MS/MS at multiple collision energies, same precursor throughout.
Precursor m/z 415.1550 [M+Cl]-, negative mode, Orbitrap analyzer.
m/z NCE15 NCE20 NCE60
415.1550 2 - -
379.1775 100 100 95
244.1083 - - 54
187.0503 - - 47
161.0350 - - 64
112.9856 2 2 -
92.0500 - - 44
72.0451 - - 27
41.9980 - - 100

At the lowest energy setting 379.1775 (C21H23N4O3-) is the base peak; at the highest, 41.9980 (CNO-) is.
- Note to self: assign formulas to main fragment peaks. 379.1775 C21H23N4O3-; 244.1083 C13H14N3O2-; 161.0350 C8H5N2O2-; 92.0500 C6H6N-; 72.0451 C3H6NO-; 41.9980 CNO-
- what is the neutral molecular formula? C21H24N4O3
- Structure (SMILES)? CCC(=O)N1CCCN(C(=O)c2cccc(NC(=O)c3cccnc3)c2)CC1
